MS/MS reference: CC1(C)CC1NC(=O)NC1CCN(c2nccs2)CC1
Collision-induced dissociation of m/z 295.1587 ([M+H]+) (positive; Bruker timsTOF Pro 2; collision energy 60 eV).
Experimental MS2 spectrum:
86.0060 (20.8)
86.0963 (2.3)
95.0608 (2.6)
99.0140 (5.1)
101.0169 (2.8)
111.0016 (6.4)
112.0218 (5.1)
113.0174 (100.0)
125.0172 (4.1)
139.0330 (27.2)
167.0648 (5.0)
Collision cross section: 171.0
